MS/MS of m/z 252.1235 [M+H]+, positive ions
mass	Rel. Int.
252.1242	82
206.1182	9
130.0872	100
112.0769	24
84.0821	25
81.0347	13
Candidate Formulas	C13H17NO4 (+1.9 ppm), C10H18FNO5 (-2.7 ppm), C14H13N5 (-3.5 ppm), C8H18ClN5O2 (+5.3 ppm), C7H18N5O3P (+6.0 ppm); 9 CHNOPSFCl formulas within 10 ppm
Formula	C13H17NO4
Fragments	130.0872 C6H12NO2+, 112.0769 C6H10NO+, 84.0821 C5H10N+
Smiles	CC1(C(=O)O)CCN(C(=O)CCc2ccco2)C1
Instrument	Bruker timsTOF Pro 2
Collision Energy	20 eV
Ccs	154.2
